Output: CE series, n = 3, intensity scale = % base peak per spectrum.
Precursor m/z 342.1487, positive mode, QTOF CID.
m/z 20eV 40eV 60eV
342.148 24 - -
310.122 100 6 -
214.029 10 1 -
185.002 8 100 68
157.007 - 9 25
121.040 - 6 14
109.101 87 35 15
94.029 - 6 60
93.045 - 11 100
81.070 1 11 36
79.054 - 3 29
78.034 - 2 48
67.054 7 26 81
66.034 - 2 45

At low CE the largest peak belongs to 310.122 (C14H20N3O3S+); by high CE, 93.045 (C5H5N2+) is largest.
1. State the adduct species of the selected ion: [M+H]+
2. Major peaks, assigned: 310.122 C14H20N3O3S+; 185.002 C6H5N2O3S+; 157.007 C5H5N2O2S+; 121.040 C6H5N2O+; 109.101 C8H13+; 93.045 C5H5N2+; 81.070 C6H9+; 79.054 C6H7+
3. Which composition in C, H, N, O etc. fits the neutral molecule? C15H23N3O4S
4. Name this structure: 4-[2-(methoxymethyl)-2-propylpyrrolidine-1-carbonyl]pyridine-2-sulfonamide
5. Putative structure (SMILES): CCCC1(COC)CCCN1C(=O)c1ccnc(S(N)(=O)=O)c1
